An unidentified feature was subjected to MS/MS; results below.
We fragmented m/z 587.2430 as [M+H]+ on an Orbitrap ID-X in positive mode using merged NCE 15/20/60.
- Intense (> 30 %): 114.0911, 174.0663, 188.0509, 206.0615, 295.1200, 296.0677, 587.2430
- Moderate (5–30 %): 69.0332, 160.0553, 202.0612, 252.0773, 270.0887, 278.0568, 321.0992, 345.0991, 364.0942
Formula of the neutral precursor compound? C31H31FN6O5. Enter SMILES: c12nccc(Oc3ccc(NC(=O)C4(C(=O)Nc5ccc(F)cc5)CC4)cc3)c1cc(C(=O)NCCN1CCOCC1)[nH]2. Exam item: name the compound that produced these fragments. Tyrosine kinase inhibitor.
